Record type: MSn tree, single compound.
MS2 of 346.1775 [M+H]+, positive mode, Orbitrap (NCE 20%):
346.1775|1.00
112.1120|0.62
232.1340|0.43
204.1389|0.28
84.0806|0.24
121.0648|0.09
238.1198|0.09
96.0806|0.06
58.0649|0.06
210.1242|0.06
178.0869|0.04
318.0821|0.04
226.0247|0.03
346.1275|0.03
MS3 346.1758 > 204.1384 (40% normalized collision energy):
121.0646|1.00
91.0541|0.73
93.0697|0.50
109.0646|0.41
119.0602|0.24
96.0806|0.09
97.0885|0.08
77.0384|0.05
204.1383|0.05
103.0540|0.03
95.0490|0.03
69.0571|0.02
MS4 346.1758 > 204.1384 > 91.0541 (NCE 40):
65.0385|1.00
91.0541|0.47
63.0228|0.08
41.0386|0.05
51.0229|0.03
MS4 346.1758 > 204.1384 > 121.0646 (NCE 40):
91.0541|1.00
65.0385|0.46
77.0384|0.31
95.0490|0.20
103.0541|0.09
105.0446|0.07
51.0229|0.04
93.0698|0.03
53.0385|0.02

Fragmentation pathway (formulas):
C18H24N3O4+ -(C5H6N2O3)-> C13H18NO+ -(C6H11NO)-> C7H7+
C18H24N3O4+ -(C5H6N2O3)-> C13H18NO+ -(C5H9N)-> C8H9O+
Q: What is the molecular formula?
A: C18H23N3O4
Q: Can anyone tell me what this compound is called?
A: 1-{3-[(3-METHYL-1,2,4-OXADIAZOL-5-YL)METHOXY]PIPERIDIN-1-YL}-2-(3-METHYLPHENOXY)ETHAN-1-ONE
Q: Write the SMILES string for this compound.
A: Cc1cccc(OCC(=O)N2CCCC(OCc3nc(C)no3)C2)c1
